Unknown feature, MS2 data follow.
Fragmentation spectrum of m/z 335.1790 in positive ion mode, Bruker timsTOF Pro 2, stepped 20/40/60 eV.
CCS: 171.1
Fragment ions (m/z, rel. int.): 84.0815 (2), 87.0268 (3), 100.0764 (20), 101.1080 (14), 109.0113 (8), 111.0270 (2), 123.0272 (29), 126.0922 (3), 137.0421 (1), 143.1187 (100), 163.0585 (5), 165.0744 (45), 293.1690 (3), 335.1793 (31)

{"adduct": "[M+H]+", "fragments": "165.0744 C10H13S+, 143.1187 C7H15N2O+, 123.0272 C7H7S+", "formula": "C18H26N2O2S", "rdbe": "7", "groups": "amide; thioether; benzene ring", "smiles": "CC(=O)N1CCCN(C(=O)C(Sc2ccccc2)C(C)C)CC1"}
